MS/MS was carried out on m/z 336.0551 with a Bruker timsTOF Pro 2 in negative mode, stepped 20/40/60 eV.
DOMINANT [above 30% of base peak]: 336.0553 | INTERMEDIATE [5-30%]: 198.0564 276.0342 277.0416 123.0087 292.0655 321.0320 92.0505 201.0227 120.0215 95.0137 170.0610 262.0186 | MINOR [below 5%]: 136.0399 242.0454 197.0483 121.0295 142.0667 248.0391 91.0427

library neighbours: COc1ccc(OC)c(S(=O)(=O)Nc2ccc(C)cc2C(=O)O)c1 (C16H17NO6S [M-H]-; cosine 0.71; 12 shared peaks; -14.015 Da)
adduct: [M-H]-
formula: C15H15NO6S
fragments: 292.0655 C14H14NO4S-; 277.0416 C13H11NO4S-; 276.0342 C13H10NO4S-
groups: carboxylic acid, methoxy, aniline nitrogen, sulfonamide, benzene ring
smiles: COc1ccc(OC)c(S(=O)(=O)Nc2cccc(C(=O)O)c2)c1
name: 3-(2,5-dimethoxybenzenesulfonamido)benzoic acid
